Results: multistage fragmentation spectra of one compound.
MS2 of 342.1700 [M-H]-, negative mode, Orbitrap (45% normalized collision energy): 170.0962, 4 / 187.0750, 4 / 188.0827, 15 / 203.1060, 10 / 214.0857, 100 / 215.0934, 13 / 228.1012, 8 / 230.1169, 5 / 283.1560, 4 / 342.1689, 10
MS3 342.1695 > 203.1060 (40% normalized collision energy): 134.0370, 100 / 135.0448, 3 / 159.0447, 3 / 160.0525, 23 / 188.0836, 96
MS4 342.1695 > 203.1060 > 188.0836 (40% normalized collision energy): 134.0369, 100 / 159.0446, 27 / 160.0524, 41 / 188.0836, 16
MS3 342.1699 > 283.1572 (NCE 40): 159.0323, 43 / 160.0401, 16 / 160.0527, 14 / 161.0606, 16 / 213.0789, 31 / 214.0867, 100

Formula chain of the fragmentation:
C20H24NO4- -(C2H3O2)-> C18H21NO2-
{"formula": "C20H25NO4", "name": "Cilomilast", "smiles": "COc1ccc(C2(C#N)CCC(C(=O)O)CC2)cc1OC1CCCC1"}
